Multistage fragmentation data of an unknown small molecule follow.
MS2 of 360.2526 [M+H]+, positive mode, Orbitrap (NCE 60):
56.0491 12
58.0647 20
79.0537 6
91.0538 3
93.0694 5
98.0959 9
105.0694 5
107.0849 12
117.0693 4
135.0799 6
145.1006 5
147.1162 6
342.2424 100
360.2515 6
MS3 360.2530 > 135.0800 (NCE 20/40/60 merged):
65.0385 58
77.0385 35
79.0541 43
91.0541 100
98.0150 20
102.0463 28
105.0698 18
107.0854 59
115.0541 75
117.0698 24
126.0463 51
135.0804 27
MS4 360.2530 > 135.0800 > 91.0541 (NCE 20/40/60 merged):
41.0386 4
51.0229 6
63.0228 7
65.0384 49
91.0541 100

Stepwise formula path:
C22H34NO3+ -(C13H23NO2)-> C9H11O+ -(C2H4O)-> C7H7+
Formula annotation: C22H33NO3. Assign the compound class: Lipids and lipid-like molecules > Prenol lipids. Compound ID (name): 12-epi-Napelline. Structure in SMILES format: C=C1C2CC3(C1O)C1CC4C5(C)CCC(O)C4(C1N(CC)C5)C3CC2O.
